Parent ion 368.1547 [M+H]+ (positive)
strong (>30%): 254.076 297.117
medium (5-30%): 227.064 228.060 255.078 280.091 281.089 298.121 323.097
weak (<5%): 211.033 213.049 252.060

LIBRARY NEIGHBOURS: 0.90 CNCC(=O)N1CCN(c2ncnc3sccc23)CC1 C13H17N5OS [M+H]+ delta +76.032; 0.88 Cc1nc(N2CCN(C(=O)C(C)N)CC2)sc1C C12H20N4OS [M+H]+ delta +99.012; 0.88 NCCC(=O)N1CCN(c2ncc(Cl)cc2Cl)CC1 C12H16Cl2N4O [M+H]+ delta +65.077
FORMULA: C19H21N5OS
SMILES: CCNC(=O)N1CCN(c2ncnc3sc(-c4ccccc4)cc23)CC1
NAME: N-ethyl-4-{6-phenylthieno[2,3-d]pyrimidin-4-yl}piperazine-1-carboxamide
INSTRUMENT: Bruker timsTOF Pro 2
COLLISION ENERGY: 40 eV
CCS: 192.1
